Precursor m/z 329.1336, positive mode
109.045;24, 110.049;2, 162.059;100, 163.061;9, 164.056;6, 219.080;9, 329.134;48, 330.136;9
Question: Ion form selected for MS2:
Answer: [M+H]+
Question: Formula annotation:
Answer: C15H21FN2O3S
Question: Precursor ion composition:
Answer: C15H22FN2O3S+
Question: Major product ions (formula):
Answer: 219.080 C8H15N2O3S+, 162.059 C6H12NO2S+, 109.045 C7H6F+
Question: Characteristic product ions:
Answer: 109.045 = fluorobenzyl
Question: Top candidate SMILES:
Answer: CN(Cc1ccc(F)cc1)C(=O)CN1CCCS(=O)(=O)CC1
Question: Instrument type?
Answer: Bruker timsTOF Pro 2
Question: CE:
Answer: 20 eV
Question: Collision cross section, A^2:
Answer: 177.3
